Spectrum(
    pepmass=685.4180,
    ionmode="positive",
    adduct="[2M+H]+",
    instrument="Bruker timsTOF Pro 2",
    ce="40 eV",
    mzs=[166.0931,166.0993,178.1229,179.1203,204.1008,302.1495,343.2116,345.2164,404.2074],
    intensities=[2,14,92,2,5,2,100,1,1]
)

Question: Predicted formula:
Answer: C19H26N4O2
Question: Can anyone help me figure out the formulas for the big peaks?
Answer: 343.2116 C19H27N4O2+; 178.1229 C11H16NO+; 166.0993 C8H12N3O+
Question: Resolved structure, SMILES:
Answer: Cc1[nH]ncc1CCCNC(=O)N1CCOC(Cc2ccccc2)C1
